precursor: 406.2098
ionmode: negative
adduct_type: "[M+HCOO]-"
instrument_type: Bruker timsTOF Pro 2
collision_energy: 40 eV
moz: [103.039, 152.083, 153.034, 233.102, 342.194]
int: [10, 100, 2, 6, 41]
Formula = C18H27N5O3
Smiles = CC(C)n1cc(C(=O)NCC23CC(C(N)=O)(C2)C2(CCNCC2)O3)cn1
